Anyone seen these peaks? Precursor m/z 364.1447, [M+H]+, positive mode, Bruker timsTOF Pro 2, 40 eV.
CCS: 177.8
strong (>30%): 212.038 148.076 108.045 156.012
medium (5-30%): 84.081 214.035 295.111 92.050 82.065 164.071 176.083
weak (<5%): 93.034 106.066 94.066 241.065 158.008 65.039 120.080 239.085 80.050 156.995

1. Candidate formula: C16H21N5O3S
2. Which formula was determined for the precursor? C16H22N5O3S+
3. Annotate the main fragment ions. 295.111 C14H19N2O3S+; 212.038 C9H10NO3S+; 156.012 C6H6NO2S+; 148.076 C9H10NO+; 92.050 C6H6N+; 84.081 C5H10N+; 82.065 C5H8N+
4. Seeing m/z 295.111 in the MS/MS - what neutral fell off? C2H3N3
5. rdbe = 9
6. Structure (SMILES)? CCC(=O)Nc1ccc(S(=O)(=O)N2CCCC(n3cncn3)C2)cc1
7. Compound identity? N-(4-{[3-(1H-1,2,4-triazol-1-yl)piperidin-1-yl]sulfonyl}phenyl)propanamide
